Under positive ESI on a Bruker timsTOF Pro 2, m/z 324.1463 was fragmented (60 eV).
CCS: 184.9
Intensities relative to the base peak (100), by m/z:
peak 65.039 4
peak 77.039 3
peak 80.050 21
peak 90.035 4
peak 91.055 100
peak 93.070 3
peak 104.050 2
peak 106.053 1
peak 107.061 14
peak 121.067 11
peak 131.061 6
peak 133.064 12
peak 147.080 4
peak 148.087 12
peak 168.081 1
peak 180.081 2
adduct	[M+H]+
formula	C17H17N5O2
smiles	COc1ccccc1CC(=O)Nc1cccc(-n2nnnc2C)c1
